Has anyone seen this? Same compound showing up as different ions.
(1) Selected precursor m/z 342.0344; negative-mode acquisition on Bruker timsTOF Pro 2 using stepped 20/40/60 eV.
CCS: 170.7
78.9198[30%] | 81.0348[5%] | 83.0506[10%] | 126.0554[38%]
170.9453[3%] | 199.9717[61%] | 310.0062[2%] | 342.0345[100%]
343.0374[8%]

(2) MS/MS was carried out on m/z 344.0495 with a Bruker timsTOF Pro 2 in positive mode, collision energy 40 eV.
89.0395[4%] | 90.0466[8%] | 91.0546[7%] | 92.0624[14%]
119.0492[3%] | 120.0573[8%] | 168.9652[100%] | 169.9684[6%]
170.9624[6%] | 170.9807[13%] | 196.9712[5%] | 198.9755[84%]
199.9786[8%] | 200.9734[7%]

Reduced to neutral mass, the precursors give 343.0417 from 342.0344 as [M-H]-, 343.0422 from 344.0495 as [M+H]+.
Question: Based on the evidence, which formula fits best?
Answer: C14H18BrNO4
Question: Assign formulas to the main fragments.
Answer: from the [M+H]+ precursor, 198.9755 C8H8BrO+; 170.9807 C7H8Br+; 168.9652 C7H6Br+; 120.0573 C8H8O+; 92.0624 C7H8+
Question: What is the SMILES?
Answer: C(CCC(=O)O)CC(=O)NCc1cc(Br)ccc1OC
